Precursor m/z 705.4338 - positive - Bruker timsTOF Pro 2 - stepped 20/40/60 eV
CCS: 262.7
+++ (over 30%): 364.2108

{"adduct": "[2M+Na]+", "formula": "C19H27N5O", "fragments": "364.2108 C19H27N5NaO+"}
